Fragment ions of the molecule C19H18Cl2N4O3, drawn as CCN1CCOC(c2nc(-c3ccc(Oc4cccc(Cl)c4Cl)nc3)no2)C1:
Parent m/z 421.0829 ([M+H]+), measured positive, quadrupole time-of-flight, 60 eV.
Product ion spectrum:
dominant (over 30%): 84.081 [C5H10N+] 114.092 [C6H12NO+]
intermediate (5 to 30%): 86.097 [C5H12N+] 203.013 85.053 86.060 [C4H8NO+]
minor (up to 5%): 264.993 202.030 118.040 [C6H4N3+] 243.019
